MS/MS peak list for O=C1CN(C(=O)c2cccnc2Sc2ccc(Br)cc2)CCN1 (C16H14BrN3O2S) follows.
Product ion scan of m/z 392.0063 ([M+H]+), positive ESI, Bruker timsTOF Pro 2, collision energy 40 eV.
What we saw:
moz <- c(138.0012, 165.0112, 179.0274, 185.0300, 213.0250, 236.0489, 291.9434)
rel_int <- c(5, 2, 6, 7, 100, 11, 16)
CCS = 182.3
